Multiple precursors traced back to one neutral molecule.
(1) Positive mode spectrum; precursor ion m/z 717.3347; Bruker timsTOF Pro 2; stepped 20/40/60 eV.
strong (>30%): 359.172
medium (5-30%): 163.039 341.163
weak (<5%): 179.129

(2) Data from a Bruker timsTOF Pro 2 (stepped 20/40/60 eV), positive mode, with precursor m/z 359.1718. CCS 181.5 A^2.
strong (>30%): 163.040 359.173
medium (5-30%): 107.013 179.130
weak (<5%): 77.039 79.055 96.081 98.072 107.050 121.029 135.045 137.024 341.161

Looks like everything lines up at 358.1637 from 717.3347 as [2M+H]+; 358.1645 from 359.1718 as [M+H]+ neutral.
MolecularFormula: C18H22N4O4. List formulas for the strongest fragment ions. from the [2M+H]+ precursor, 359.172 C18H23N4O4+, 341.163 C18H21N4O3+, 179.129 C9H15N4+, 163.039 C9H7O3+. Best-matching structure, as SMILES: Cn1cnnc1CC1(O)CCCN(C(=O)c2cccc3c2OCCO3)C1.
